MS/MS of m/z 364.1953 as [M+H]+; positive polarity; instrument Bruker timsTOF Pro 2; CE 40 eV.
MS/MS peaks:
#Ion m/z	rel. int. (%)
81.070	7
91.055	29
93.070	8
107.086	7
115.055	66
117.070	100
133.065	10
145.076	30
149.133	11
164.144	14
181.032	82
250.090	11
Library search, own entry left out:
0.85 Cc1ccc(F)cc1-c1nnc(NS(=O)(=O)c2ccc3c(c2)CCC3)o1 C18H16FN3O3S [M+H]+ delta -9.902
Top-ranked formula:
C20H29NO3S
Can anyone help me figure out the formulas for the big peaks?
181.032 C9H9O2S+, 117.070 C9H9+, 115.055 C9H7+
Functional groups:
alcohol; sulfonamide; benzene ring; pyrrolidine
Predicted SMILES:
CC1CCC(O)C(C2CCCN2S(=O)(=O)c2ccc(C3CC3)cc2)C1
